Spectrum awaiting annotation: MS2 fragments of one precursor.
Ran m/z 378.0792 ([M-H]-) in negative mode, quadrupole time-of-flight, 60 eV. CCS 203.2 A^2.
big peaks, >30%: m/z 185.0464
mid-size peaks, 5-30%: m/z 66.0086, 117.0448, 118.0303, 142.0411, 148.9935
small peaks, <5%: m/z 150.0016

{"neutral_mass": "379.0851", "formula": "C17H13N7O2S", "groups": "amide; methoxy; benzene ring", "smiles": "COc1cccc(-c2nsc(NC(=O)c3ccccc3-n3cnnn3)n2)c1"}
